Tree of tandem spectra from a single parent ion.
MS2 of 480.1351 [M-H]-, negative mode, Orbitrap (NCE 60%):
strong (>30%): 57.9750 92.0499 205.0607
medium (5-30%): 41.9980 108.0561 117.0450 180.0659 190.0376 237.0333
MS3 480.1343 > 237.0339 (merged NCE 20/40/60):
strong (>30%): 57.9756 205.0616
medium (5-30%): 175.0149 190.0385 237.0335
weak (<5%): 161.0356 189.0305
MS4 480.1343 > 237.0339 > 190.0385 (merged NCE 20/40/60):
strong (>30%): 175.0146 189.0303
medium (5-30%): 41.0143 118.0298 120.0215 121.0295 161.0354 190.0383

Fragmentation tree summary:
C23H22N5O5S- -(C13H13N3O2)-> C10H9N2O3S- -(CH3S)-> C9H6N2O3-
Formula	C23H23N5O5S
Smiles	COc1ccc(-c2nnc(SCC(=O)Nc3c(C)n(C)n(-c4ccccc4)c3=O)o2)cc1OC
